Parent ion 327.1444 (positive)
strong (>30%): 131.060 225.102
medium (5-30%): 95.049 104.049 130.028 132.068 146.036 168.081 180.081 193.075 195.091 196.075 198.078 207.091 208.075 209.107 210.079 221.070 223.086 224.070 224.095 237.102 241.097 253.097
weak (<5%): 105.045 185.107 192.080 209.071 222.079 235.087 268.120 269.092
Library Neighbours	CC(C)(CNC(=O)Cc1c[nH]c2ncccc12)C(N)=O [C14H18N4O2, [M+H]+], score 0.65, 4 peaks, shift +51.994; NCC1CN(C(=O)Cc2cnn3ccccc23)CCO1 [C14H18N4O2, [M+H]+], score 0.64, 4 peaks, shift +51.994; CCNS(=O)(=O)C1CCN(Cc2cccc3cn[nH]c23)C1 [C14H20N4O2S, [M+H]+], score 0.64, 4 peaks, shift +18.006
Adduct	[M+H]+
Formula	C17H18N4O3
Smiles	COc1cc(-c2nnn(-c3ccccc3)c2N)cc(OC)c1OC
Instrument	Orbitrap ID-X
Collision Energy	NCE 60%
